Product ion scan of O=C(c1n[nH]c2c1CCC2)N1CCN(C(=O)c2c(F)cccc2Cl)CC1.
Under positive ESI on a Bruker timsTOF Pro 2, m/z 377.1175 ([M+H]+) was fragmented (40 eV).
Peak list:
135.056 [100]
156.986 [11] [C7H3ClFO+]
243.070 [3] [C11H13ClFN2O+]
Collision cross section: 185.6
